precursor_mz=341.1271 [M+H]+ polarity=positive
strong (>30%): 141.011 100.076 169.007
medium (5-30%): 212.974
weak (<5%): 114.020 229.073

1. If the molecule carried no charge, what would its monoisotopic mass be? 340.1190
2. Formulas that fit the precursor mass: C16H21ClN2O4 (+2.5 ppm), C14H18ClFN6O (-4.8 ppm), C15H16N8S (-6.0 ppm); 71 CHNOPSFCl formulas within 10 ppm
3. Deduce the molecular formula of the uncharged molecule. C16H21ClN2O4
4. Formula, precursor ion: C16H22ClN2O4+
5. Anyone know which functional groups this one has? amide; methoxy; benzene ring; pyrrolidine; aryl chloride
6. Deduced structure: CCOc1c(Cl)cccc1CC(=O)N1CC(OC)CC1C(N)=O
7. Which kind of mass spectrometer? Bruker timsTOF Pro 2
8. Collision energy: 40 eV
9. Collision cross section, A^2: 249.5
